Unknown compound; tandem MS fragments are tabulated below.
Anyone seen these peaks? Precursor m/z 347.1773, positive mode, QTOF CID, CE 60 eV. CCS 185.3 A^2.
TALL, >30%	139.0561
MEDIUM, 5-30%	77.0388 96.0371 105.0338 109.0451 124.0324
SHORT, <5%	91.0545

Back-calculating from [M+H]+, 347.1773 - 1.0073 yields a neutral mass of 346.1700 Da.
How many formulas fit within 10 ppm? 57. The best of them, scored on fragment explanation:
C16H24F2N2O4 -1.1 ppm, 100%
C19H23FN2O3 +2.2 ppm, 100%
C17H20F2N6 -5.0 ppm, 100%
Same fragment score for C19H23FN2O3 and C17H20F2N6; reported formula C19H23FN2O3 (error +2.2 ppm, RDBE 9).
Reading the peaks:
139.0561 C8H8FO+, loss of C11H16N2O2
109.0451 C7H6F+, loss of C12H18N2O3; fluorobenzyl
105.0338 C7H5O+, loss of C12H19FN2O2
96.0371 C6H5F+, loss of C13H19N2O3
77.0388 C6H5+, loss of C13H19FN2O3; phenyl
The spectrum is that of N-{1-[(3-fluoro-4-methoxyphenyl)methyl]piperidin-4-yl}-5-methylfuran-2-carboxamide, C19H23FN2O3, SMILES COc1ccc(CN2CCC(NC(=O)c3ccc(C)o3)CC2)cc1F.
